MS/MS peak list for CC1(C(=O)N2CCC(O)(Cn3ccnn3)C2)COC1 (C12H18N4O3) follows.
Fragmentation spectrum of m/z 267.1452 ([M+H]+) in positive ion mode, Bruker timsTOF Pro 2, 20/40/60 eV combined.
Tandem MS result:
67.054/5 C5H7+
82.065/11 C5H8N+
110.060/11 C6H8NO+
152.106/6 C9H14NO+
182.118/77 C10H16NO2+
199.121/6 C8H15N4O2+
237.134/8 C11H17N4O2+
267.145/100 C12H19N4O3+
Collision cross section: 155.1
